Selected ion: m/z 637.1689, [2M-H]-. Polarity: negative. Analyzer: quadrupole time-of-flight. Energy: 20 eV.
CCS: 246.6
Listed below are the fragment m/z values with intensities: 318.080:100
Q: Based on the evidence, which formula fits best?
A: C16H17NO4S
